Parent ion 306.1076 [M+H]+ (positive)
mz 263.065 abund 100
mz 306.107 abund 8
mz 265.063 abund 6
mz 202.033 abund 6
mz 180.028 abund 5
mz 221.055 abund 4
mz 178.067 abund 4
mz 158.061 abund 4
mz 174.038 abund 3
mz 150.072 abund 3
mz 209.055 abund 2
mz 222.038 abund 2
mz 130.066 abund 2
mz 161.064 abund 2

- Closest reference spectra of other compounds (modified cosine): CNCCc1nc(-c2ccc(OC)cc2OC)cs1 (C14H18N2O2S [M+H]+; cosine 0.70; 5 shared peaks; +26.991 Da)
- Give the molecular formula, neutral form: C15H16FN3OS
- Assign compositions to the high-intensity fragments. 263.065 C13H12FN2OS+, 221.055 C11H10FN2S+
- Can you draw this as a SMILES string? CNCCc1nc(-c2cc3c(cc2F)NC(=O)CC3)cs1
- Instrument: Bruker timsTOF Pro 2
- Which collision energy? stepped 20/40/60 eV
- Collision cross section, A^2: 174.0
